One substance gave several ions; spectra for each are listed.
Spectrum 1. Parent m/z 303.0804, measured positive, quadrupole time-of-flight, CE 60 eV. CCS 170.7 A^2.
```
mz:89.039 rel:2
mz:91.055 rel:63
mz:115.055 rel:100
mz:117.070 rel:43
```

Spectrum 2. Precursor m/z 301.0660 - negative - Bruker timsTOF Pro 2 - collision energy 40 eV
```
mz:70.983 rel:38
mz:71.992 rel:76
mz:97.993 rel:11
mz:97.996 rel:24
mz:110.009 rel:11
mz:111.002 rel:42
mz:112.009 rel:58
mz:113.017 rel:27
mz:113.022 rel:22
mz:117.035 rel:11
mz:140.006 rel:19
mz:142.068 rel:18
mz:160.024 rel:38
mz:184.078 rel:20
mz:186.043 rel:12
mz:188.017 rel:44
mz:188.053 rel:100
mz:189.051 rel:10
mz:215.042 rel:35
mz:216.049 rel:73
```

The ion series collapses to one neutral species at 302.0731 from 303.0804 as [M+H]+, 302.0733 from 301.0660 as [M-H]-.
1. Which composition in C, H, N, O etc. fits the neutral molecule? C15H14N2O3S
2. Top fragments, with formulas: from the [M-H]- precursor, 215.042 C12H9NOS-; 142.068 C10H8N-; 140.006 C5H4N2OS-; 113.017 C4H5N2S-; 111.002 C4H3N2S-
3. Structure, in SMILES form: O=C(O)c1csc(CNC(=O)C2(c3ccccc3)CC2)n1
4. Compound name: 2-{[(1-phenylcyclopropyl)formamido]methyl}-1,3-thiazole-4-carboxylic acid
